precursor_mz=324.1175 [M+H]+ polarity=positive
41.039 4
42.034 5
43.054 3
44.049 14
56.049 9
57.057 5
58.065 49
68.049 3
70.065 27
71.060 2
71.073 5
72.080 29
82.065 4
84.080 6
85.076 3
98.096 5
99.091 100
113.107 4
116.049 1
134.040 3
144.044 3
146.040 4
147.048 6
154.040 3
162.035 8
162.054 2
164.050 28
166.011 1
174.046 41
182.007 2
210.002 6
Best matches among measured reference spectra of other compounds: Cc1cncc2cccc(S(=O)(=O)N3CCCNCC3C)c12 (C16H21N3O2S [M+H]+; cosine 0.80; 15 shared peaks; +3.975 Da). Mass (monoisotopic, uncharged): 323.1104. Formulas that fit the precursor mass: C15H18FN3O2S (-0.5 ppm), C13H20F2NO4P (+1.3 ppm), C10H21F3NO5P (-2.2 ppm), C10H18F5N3OS (+3.6 ppm); 29 CHNOPSFCl formulas within 5 ppm. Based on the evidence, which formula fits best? C15H18FN3O2S. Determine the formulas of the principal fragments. 99.091 C5H11N2+; 72.080 C4H10N+; 58.065 C3H8N+. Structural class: Organoheterocyclic compounds > Isoquinolines and derivatives. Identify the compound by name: Ripasudil. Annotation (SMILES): CC1CNCCCN1S(=O)(=O)c1cccc2cncc(F)c12. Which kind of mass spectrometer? Orbitrap ID-X. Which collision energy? 60% (normalized).
